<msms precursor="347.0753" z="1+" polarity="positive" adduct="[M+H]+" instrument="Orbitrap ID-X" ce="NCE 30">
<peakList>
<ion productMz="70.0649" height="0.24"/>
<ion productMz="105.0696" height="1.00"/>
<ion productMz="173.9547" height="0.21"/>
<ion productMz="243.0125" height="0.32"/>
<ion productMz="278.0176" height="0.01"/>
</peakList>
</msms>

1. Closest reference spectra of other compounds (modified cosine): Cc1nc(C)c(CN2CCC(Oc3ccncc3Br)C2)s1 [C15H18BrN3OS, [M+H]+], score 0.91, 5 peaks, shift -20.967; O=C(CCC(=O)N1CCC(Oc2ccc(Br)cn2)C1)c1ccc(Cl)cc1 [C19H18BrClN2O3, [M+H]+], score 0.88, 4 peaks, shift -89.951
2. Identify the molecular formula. C17H19BrN2O
3. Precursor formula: C17H20BrN2O+
4. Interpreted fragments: 243.0125 C9H12BrN2O+, 173.9547 C5H5BrNO+, 105.0696 C8H9+, 70.0649 C4H8N+
5. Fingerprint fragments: 70.0649 = pyrrolinium (proline/pyrrolidine immonium)
6. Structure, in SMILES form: CC(c1ccccc1)N1CCC(Oc2ccncc2Br)C1
7. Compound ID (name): 3-bromo-4-{[1-(1-phenylethyl)pyrrolidin-3-yl]oxy}pyridine
